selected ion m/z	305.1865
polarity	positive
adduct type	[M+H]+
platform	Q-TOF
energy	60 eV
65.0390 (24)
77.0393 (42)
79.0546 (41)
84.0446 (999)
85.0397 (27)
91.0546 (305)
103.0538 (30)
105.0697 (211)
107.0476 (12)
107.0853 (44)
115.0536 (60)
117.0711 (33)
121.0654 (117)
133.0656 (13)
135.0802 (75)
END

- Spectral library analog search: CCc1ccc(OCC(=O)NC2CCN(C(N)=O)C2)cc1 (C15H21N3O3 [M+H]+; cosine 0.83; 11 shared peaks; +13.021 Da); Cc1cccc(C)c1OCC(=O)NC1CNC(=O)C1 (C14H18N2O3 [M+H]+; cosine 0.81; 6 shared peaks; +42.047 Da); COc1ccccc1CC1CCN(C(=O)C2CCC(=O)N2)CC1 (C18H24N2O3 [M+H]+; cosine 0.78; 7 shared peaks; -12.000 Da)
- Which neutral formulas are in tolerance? C17H24N2O3 (+1.7 ppm), C15H26F2N2S (+2.5 ppm), C17H24F4 (-7.2 ppm); 15 CHNOPSFCl formulas within 10 ppm
- Top-ranked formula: C17H24N2O3
- Annotated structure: Cc1ccc(C(C)C)c(OC(C)C(=O)NC2CNC(=O)C2)c1
